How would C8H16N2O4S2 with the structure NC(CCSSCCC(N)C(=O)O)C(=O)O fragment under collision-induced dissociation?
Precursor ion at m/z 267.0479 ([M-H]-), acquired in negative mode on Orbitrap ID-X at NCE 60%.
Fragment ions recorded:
44.9977 24 CHO2-
70.9956 65 C3H3S-
72.0086 100 C2H2NO2-
114.9855 26 C4H3O2S-
